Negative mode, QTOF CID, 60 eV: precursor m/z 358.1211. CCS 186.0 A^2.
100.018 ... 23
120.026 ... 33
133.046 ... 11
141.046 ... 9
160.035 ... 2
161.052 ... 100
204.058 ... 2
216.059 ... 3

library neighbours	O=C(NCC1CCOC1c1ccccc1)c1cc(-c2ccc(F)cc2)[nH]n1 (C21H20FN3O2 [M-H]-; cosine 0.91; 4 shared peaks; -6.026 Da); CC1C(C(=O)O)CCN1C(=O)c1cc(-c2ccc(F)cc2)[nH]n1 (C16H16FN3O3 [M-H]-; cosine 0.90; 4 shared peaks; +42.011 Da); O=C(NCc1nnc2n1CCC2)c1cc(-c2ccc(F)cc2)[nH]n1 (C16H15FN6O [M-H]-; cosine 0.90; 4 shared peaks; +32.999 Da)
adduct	[M-H]-
candidate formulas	C18H18FN3O4 (+0.7 ppm), C15H23Cl2N5O (+1.1 ppm), C15H28Cl2FNOS (+8.7 ppm); 82 CHNOPSFCl formulas within 10 ppm
formula	C18H18FN3O4
smiles	O=C(c1cc(-c2ccc(F)cc2)[nH]n1)N1CC2COCCC2(C(=O)O)C1
